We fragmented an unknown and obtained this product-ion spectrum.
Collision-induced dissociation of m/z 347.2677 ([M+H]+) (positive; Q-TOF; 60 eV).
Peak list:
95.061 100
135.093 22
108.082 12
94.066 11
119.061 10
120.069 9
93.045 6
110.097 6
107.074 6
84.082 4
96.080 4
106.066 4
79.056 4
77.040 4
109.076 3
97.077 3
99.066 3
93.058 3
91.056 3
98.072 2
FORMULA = C17H30N8
GROUPS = tertiary amine, piperidine, pyrazole
SMILES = CC(C)n1nnnc1CN(C)CC1CCCN(C)C1c1cnn(C)c1
